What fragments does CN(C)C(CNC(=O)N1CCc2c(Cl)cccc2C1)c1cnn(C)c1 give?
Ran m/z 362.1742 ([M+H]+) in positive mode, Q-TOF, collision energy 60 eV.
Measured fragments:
DOMINANT (> 30 %): 115.054, 116.062, 141.058, 151.031, 159.068, 176.027 | INTERMEDIATE (5–30 %): 140.050
